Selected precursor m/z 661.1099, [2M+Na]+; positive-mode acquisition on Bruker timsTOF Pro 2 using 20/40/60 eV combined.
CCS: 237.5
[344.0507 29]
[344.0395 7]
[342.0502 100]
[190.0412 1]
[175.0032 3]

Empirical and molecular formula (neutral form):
C16H14ClNO4
Can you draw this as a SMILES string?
O=C(O)Cc1occc1C(=O)NC1(c2ccccc2Cl)CC1
